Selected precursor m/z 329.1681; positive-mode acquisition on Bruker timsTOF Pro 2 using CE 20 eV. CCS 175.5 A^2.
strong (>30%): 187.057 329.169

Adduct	[M+H]+
Formula	C16H22F2N2O3
Fragments	187.057 C9H9F2O2+
Rdbe	6
Name	1-{[3-(difluoromethoxy)-4-methoxyphenyl]methyl}-N-methylpiperidine-3-carboxamide
Smiles	CNC(=O)C1CCCN(Cc2ccc(OC)c(OC(F)F)c2)C1
